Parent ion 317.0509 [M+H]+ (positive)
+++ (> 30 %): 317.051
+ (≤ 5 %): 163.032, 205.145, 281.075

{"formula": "C16H13ClN2OS", "smiles": "Cc1cc(C)c2c(N)c(C(=O)c3cccc(Cl)c3)sc2n1", "instrument": "Orbitrap ID-X", "collision_energy": "20% (normalized)"}
